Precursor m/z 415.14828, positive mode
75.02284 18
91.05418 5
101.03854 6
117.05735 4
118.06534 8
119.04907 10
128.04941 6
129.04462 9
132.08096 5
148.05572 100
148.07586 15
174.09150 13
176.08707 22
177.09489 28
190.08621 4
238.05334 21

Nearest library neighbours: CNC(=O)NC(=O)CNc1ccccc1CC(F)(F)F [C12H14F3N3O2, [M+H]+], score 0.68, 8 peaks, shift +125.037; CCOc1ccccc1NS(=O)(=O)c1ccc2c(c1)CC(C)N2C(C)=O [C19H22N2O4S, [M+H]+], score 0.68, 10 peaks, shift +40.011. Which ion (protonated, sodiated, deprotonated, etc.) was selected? [M+H]+. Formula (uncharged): C22H23FN2O3S. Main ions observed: 238.05334 C11H12NO3S+, 176.08707 C11H11FN+, 174.09150 C11H12NO+, 148.07586 C9H10NO+, 148.05572 C9H7FN+, 118.06534 C8H8N+, 101.03854 C8H5+, 75.02284 C6H3+. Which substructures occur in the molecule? amide, aniline nitrogen, sulfonamide, benzene ring, aryl fluoride. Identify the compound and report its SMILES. CC(=O)N1c2ccc(S(=O)(=O)N3CC4(CCC4)c4c(F)cccc43)cc2CC1C. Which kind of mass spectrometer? Orbitrap ID-X, MSn scans merged into one pseudo-MS2. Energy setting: stepped or merged NCE 20/30/40/60.
